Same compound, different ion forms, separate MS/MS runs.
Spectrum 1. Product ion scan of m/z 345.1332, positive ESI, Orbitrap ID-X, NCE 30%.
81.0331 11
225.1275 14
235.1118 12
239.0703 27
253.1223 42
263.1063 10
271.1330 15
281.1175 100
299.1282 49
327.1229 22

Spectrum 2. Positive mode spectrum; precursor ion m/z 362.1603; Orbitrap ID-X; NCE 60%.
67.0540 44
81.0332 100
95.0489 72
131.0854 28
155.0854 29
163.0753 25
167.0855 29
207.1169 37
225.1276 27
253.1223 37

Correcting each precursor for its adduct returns 344.1259 from 345.1332 as [M+H]+, 344.1265 from 362.1603 as [M+NH4]+.
formula: C19H20O6
fragments: from the [M+H]+ precursor, 327.1229 C19H19O5+; 299.1282 C18H19O4+; 281.1175 C18H17O3+; 253.1223 C17H17O2+; 239.0703 C15H11O3+
np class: Terpenoids > Diterpenoids > Colensane and Clerodane diterpenoids
smiles: CC1C(O)C2OC(=O)C3=C2C(CCC3)C12CC(c1ccoc1)OC2=O
name: Teucrin A
